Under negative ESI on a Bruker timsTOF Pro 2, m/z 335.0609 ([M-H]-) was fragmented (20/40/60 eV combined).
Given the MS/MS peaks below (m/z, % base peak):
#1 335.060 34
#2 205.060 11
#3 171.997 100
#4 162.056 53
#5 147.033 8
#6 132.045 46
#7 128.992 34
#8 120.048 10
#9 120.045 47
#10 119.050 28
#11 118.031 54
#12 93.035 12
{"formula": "C16H14ClFN2O3", "smiles": "NC(=O)COc1ccc(CNC(=O)c2cccc(F)c2Cl)cc1"}
